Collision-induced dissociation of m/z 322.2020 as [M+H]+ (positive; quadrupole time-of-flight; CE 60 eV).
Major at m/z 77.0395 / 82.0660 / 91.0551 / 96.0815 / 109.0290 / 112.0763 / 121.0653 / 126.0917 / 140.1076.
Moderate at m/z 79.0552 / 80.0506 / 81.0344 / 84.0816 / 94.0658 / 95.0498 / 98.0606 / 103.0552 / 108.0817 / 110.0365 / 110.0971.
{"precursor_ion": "C18H28NO4+", "formula": "C18H27NO4", "rdbe": "6", "groups": "alcohol; tertiary amine; benzene ring; morpholine", "smiles": "CCOc1ccc(OCC(O)CN2CCOC3(CCC3)C2)cc1"}
